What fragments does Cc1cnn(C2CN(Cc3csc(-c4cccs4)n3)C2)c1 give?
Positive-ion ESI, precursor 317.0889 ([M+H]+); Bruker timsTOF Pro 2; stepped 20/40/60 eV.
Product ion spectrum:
strong (>30%): 179.994 [C8H6NS2+] 317.089 [C15H17N4S2+] 235.037 [C11H11N2S2+]
medium (5-30%): 70.996 110.006 [C5H4NS+] 206.011 [C10H8NS2+]
weak (<5%): 181.992 121.076 [C7H9N2+] 152.984 262.049
CCS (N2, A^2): 174.8
